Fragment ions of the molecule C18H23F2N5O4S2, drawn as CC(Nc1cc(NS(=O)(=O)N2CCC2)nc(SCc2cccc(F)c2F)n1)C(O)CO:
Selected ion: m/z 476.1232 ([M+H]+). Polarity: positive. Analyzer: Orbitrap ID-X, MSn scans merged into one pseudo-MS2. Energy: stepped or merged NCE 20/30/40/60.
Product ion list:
ion at 44.049, 3 [C2H6N+]
ion at 58.065, 63 [C3H8N+]
ion at 70.065, 5 [C4H8N+]
ion at 71.049, 6 [C4H7O+]
ion at 71.060, 5
ion at 73.039, 14
ion at 98.035, 3
ion at 99.055, 21
ion at 109.051, 2
ion at 127.035, 100 [C7H5F2+]
ion at 135.066, 3
ion at 140.015, 3
ion at 143.081, 37
ion at 167.039, 5 [C6H7N4S+]
ion at 170.092, 3
ion at 210.057, 3
ion at 267.051, 3 [C11H9F2N4S+]
ion at 419.066, 40 [C15H17F2N4O4S2+]
ion at 437.076, 20
ion at 476.124, 24 [C18H24F2N5O4S2+]
